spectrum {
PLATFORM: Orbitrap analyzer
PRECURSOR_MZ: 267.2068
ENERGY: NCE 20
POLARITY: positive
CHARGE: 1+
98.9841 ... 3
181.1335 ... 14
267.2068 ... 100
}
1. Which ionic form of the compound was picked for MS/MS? [M+H]+
2. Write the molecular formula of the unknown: C15H26N2O2
3. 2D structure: CC(C)C1COC(C(C)(C)C2=NC(C(C)C)CO2)=N1
